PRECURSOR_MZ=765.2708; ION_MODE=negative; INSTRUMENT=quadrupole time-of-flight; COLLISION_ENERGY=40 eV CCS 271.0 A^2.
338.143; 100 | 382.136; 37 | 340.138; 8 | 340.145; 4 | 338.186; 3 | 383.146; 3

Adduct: [2M-H]-
Neutral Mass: 383.1401
Formula: C21H22ClN3O2
Smiles: O=C(O)c1ccc(CN2CCN(Cc3cc4ccccc4[nH]3)CC2)cc1Cl
